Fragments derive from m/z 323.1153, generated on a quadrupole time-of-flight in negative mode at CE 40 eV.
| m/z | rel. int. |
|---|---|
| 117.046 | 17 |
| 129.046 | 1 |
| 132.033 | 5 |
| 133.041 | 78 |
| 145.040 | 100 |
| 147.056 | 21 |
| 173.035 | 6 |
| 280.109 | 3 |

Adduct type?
[M-H]-
Anyone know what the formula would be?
C17H16N4O3
2D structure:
NC(=O)C(NC(=O)Cn1c(=O)[nH]c2ccccc21)c1ccccc1
